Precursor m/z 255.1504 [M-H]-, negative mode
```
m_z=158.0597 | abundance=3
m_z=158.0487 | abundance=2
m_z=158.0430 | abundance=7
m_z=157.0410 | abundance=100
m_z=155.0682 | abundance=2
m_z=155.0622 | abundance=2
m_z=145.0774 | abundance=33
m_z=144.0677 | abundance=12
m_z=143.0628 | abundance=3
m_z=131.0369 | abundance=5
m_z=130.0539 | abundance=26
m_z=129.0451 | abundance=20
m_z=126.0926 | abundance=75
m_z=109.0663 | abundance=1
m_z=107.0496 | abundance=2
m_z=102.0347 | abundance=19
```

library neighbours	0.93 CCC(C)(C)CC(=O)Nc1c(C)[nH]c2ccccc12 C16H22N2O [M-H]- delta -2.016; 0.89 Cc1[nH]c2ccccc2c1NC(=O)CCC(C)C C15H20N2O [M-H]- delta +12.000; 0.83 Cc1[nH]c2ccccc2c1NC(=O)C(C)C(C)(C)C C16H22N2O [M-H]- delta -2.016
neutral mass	256.1576
candidate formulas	C16H20N2O (+0.4 ppm), C8H22ClFN6 (-0.7 ppm), C11H20F4N2 (+5.5 ppm), C14H25O2P (-6.0 ppm); 10 CHNOPSFCl formulas within 10 ppm
formula	C16H20N2O
fragments	157.0410 C9H5N2O-, 145.0774 C9H9N2-, 144.0677 C9H8N2-, 130.0539 C8H6N2-, 129.0451 C8H5N2-, 126.0926 C7H12NO-
groups	amide, benzene ring, indole
smiles	Cc1[nH]c2ccccc2c1NC(=O)CCC1(C)CC1
instrument	Bruker timsTOF Pro 2
collision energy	40 eV
ccs	161.8
